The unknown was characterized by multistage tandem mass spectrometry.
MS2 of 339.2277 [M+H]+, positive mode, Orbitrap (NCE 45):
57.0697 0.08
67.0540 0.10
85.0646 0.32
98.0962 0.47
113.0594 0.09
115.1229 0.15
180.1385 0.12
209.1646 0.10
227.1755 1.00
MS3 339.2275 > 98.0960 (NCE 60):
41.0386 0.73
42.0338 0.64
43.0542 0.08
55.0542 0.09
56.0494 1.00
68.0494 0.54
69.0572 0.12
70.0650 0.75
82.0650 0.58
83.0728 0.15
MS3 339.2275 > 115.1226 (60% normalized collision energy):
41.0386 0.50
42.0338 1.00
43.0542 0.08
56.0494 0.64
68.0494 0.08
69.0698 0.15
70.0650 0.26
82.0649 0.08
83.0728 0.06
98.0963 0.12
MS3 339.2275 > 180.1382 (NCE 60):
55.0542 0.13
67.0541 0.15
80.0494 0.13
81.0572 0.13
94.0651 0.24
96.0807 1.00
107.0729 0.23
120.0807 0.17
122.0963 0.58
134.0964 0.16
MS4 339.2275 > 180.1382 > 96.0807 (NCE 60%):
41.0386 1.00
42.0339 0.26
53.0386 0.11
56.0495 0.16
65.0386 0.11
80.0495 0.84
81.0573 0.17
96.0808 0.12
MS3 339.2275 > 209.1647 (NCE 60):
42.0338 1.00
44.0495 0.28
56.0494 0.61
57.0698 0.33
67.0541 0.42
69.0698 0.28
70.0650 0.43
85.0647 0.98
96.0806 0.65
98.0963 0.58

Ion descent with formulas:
C18H31N2O4+ -(C12H19NO4)-> C6H12N+
C18H31N2O4+ -(C12H16O4)-> C6H15N2+
C18H31N2O4+ -(C7H13NO3)-> C11H18NO+ -(C5H8O)-> C6H10N+
C18H31N2O4+ -(C6H10O3)-> C12H21N2O+
Q: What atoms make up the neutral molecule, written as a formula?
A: C18H30N2O4
Q: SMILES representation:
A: CC1(CNC(=O)C2CCCOC2)CCN(C(=O)C2CCCOC2)C1
